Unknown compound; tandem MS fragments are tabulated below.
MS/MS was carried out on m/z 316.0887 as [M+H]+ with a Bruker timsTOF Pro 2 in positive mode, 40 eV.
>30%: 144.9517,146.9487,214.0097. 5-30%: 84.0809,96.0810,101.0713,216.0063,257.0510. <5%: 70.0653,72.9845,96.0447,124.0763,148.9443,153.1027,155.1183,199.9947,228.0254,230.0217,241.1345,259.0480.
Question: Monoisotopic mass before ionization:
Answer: 315.0808
Question: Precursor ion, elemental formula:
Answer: C13H19ClN3O2S+
Question: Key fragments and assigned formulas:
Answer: 214.0097 C9H9ClNOS+, 144.9517 C5H2ClOS+, 96.0810 C6H10N+
Question: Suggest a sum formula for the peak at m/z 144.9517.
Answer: C5H2ClOS+
Question: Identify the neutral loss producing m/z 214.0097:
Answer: C4H10N2O
Question: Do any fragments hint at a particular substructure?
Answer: 84.0809 = tetrahydropyridinium (piperidine type)
Question: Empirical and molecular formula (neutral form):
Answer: C13H18ClN3O2S
Question: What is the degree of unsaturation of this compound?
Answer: 6
Question: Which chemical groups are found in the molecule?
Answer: amide; tertiary amine; piperidine; thiophene; aryl chloride
Question: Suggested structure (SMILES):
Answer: c1cc(Cl)sc1C(=O)NC1CCN(CC(=O)NC)CC1
Question: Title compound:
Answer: 5-chloro-N-{1-[(methylcarbamoyl)methyl]piperidin-4-yl}thiophene-2-carboxamide
